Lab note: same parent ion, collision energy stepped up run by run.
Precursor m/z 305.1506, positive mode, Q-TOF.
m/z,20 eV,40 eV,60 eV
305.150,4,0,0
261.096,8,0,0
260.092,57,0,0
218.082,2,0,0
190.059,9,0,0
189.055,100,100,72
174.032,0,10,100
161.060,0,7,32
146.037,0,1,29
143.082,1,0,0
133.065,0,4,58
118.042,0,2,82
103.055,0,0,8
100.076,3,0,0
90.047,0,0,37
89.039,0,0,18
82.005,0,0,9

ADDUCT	[M+H]+
FORMULA	C16H20N2O4
SMILES	COc1ccc2oc(C)c(C(=O)NCCC(=O)N(C)C)c2c1
NAME	3-[(5-methoxy-2-methyl-1-benzofuran-3-yl)formamido]-N,N-dimethylpropanamide
